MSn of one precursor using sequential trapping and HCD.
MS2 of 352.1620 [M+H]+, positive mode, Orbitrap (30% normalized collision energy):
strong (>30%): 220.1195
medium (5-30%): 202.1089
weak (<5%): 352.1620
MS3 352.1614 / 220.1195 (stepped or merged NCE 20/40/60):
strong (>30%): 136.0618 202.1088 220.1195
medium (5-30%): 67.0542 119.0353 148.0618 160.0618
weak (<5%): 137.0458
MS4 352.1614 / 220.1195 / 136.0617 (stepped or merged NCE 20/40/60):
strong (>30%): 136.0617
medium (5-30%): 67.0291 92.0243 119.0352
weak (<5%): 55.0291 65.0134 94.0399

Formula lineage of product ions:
C15H22N5O5+, minus C5H8O4 gives C10H14N5O+, minus C5H8O gives C5H6N5+
Formula: C15H21N5O5
Class: Nucleosides, nucleotides, and analogues / Purine nucleosides
Smiles: OCC1OC(n2cnc3c(NC4CCCC4O)ncnc32)C(O)C1O
Name: N-2-Hydroxycyclopentyladenosine
